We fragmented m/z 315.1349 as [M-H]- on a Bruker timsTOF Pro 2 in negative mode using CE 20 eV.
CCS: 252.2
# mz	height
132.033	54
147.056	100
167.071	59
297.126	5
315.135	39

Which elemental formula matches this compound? C17H20N2O4
What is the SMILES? COc1ccc(C#N)cc1NC(=O)CC1(C(=O)O)CCCCC1
